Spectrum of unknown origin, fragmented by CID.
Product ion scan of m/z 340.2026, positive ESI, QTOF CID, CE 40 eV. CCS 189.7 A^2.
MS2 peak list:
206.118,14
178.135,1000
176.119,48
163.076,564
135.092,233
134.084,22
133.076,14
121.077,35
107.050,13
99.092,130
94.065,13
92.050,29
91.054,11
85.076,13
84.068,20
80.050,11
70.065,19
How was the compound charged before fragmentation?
[M+H]+
Top-ranked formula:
C20H25N3O2
Deduced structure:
CC(C)c1ccc(O)c(C(=O)N2CCN(Cc3ccccn3)CC2)c1
